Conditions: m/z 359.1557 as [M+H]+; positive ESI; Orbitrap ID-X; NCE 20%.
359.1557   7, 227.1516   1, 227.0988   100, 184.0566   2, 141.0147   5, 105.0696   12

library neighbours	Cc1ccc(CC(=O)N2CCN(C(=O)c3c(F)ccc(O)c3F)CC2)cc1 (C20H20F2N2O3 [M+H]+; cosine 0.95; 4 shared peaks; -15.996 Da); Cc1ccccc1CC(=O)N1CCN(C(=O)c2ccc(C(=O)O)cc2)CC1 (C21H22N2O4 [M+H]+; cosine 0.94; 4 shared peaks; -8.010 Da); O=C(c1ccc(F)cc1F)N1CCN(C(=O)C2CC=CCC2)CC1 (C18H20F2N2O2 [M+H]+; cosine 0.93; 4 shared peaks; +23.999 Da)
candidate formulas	C16H27N2O3PS (+1.2 ppm), C13H17F3N8O (+1.9 ppm), C20H20F2N2O2 (-2.4 ppm), C22H24ClFO (-4.3 ppm); 40 CHNOPSFCl formulas within 5 ppm
formula	C20H20F2N2O2
fragments	227.0988 C11H13F2N2O+, 141.0147 C7H3F2O+, 105.0696 C8H9+
smiles	Cc1ccc(CC(=O)N2CCN(C(=O)c3ccc(F)cc3F)CC2)cc1
